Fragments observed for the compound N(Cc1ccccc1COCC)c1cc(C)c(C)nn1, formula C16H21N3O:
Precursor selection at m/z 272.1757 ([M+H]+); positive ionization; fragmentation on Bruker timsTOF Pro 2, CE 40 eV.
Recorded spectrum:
big peaks, over 30%: 103.0547, 105.0704, 226.1345
mid-size peaks, 5 to 30%: 77.0395, 79.0552, 91.0549, 107.0610, 109.0764, 116.0500, 118.0657, 134.0717, 169.0779, 170.0843, 209.1074, 210.1045, 224.1191
CCS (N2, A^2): 163.0
